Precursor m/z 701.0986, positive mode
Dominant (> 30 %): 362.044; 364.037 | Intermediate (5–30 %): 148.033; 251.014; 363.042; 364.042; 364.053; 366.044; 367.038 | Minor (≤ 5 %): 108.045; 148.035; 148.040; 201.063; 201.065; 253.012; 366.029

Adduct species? [2M+Na]+. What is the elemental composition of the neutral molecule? C15H15Cl2N3O2. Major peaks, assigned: 148.040 C8H6NO2+, 108.045 C6H6NO+. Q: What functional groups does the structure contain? amide, benzene ring, aryl chloride. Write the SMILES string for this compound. CN(CC(=O)Nc1c(Cl)cccc1Cl)C(=O)c1cccn1C. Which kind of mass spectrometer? Bruker timsTOF Pro 2. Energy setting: 60 eV. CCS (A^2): 245.0.
